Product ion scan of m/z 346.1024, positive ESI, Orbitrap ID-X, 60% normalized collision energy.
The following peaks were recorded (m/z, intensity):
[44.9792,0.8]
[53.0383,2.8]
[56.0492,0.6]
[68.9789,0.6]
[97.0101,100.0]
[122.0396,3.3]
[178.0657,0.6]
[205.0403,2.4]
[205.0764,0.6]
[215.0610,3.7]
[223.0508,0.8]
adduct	[M+H]+
precursor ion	C17H17FN3O2S+
formula	C17H16FN3O2S
class	Pyrazoles
smiles	c1c(OCC)c(C(=O)NCc2cccs2)nn1-c1ccc(F)cc1
